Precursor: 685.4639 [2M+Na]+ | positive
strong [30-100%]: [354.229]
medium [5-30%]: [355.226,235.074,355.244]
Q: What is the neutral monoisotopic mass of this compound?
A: 331.2372
Q: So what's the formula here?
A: C18H29N5O
Q: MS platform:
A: Bruker timsTOF Pro 2
Q: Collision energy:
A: 60 eV
Q: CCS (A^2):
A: 259.6
